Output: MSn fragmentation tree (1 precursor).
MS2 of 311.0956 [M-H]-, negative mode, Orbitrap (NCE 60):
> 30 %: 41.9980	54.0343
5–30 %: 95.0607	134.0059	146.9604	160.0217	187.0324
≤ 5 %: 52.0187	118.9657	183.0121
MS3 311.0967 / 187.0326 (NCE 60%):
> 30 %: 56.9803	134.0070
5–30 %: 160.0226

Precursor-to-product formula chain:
C16H15N4OS-, minus C6H8N2O gives C10H7N2S-
1. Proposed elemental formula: C16H16N4OS
2. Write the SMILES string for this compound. c1ccnc(-c2ccsc2)c1CNC(=O)c1cc(C)nn1C
